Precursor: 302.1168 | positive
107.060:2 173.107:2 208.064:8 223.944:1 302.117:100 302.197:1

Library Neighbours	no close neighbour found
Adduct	[M+H]+
Candidate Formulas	C15H16ClN5 (+0.3 ppm), C11H21ClFNO5 (+1.0 ppm), C15H15F4NO (+1.8 ppm), C12H17ClFN5O (-3.5 ppm), C14H20ClNO4 (+4.8 ppm); 20 CHNOPSFCl formulas within 5 ppm
Formula	C15H16ClN5
Smiles	Clc1cnc(N2CCC3CN(c4ccccn4)CC32)nc1
Instrument	Orbitrap ID-X
Collision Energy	NCE 20
